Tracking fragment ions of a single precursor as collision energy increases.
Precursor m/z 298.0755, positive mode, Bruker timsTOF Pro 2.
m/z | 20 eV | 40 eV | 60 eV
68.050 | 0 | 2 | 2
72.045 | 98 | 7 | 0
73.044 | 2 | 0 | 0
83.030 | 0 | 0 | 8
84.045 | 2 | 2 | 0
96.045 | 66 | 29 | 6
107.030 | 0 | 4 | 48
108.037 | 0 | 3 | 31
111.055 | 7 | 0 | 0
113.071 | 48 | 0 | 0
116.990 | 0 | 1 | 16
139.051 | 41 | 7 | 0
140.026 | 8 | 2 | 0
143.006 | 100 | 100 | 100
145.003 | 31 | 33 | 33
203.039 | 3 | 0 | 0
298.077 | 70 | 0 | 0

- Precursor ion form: [M+H]+
- Fragment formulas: 143.006 C7H5ClF+, 139.051 C6H7N2O2+, 113.071 C5H9N2O+, 108.037 C7H5F+, 107.030 C7H4F+, 96.045 C5H6NO+, 72.045 C3H6NO+
- Top-ranked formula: C13H13ClFN3O2
- Proposed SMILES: Cc1cc(CNC(=O)NCc2ccc(F)c(Cl)c2)on1
